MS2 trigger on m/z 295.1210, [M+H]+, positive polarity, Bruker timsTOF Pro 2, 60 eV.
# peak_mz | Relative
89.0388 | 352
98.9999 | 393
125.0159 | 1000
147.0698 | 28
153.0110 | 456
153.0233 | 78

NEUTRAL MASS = 294.1135
PRECURSOR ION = C15H20ClN2O2+
FORMULA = C15H19ClN2O2
SMILES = Cc1ccc(C(=O)N2CCCC(CC(N)=O)C2)c(Cl)c1
